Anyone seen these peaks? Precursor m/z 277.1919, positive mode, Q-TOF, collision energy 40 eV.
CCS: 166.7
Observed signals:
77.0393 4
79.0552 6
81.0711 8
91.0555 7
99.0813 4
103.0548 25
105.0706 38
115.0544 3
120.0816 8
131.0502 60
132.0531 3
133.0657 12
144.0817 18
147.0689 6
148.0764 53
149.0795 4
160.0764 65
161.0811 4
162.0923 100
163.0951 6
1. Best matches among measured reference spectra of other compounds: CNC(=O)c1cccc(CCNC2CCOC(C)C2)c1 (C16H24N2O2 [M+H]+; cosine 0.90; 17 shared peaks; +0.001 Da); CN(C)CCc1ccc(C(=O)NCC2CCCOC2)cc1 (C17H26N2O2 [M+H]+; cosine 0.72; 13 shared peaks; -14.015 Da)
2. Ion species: [M+H]+
3. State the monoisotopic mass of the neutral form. 276.1838
4. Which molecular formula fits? C16H24N2O2
5. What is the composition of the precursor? C16H25N2O2+
6. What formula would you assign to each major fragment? 162.0923 C10H12NO+, 160.0764 C10H10NO+, 148.0764 C9H10NO+, 144.0817 C10H10N+, 133.0657 C9H9O+, 131.0502 C9H7O+, 105.0706 C8H9+, 103.0548 C8H7+
7. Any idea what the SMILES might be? c1ccc(C(=O)NC)cc1CCNC1CCOCC1C
